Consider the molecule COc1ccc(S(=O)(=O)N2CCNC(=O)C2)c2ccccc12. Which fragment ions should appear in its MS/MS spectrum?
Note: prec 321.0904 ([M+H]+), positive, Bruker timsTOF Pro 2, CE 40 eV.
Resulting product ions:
114.046 4 C9H6+
115.055 2 C9H7+
127.055 17 C10H7+
128.063 4 C10H8+
129.069 2 C10H9+
135.022 2 C3H7N2O2S+
142.042 13 C10H6O+
145.065 10 C10H9O+
157.065 99 C11H9O+
173.060 100
